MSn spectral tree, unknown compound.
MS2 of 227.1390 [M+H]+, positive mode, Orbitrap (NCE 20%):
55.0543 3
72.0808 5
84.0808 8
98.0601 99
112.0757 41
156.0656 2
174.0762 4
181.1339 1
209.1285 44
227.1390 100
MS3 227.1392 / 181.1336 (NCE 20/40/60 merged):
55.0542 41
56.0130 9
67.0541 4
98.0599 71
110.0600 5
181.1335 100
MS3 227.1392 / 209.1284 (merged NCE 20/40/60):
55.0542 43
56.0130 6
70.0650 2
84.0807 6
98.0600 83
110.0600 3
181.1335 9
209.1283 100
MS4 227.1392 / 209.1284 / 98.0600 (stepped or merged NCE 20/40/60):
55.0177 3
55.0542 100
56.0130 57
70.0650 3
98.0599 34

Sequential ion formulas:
C11H19N2O3+, minus CH2O2 gives C10H17N2O+
C11H19N2O3+, minus H2O gives C11H17N2O2+, minus C6H9NO gives C5H8NO+
Q: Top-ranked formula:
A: C11H18N2O3
Q: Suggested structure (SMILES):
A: O=C(O)C1CCCN(C(=O)N2CCCC2)C1
